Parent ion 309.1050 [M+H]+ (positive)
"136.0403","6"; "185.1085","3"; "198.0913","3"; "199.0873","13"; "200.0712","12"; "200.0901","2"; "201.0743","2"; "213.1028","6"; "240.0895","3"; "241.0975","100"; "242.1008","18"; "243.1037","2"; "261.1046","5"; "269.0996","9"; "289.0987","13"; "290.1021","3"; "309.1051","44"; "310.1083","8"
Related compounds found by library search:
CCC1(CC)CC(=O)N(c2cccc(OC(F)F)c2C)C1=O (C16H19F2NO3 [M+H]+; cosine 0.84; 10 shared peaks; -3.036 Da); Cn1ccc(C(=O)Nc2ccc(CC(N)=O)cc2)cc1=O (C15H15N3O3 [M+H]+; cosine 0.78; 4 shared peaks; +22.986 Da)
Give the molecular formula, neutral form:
C15H14F2N2O3
What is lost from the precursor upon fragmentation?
FH (hydrogen fluoride) to 289.0987
Best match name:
N-[3-(difluoromethoxy)-4-methylphenyl]-1-methyl-2-oxo-1,2-dihydropyridine-4-carboxamide
What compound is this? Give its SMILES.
Cc1ccc(NC(=O)c2ccn(C)c(=O)c2)cc1OC(F)F
Instrument:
Bruker timsTOF Pro 2
Collision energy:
20 eV
Collision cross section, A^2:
163.0
